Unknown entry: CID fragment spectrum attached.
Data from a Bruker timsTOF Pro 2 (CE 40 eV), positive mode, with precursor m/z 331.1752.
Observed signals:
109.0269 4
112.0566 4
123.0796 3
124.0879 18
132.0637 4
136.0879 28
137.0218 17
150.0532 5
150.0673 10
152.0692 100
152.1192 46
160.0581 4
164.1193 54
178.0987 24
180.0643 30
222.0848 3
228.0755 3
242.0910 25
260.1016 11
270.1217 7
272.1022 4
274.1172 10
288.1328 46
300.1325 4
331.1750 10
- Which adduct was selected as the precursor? [M+H]+
- Molecular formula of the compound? C15H21F3N4O
- Which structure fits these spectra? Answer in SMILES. CN1CC(C(=O)Nc2cc(C3CC3)n(CC)n2)C(C(F)(F)F)C1
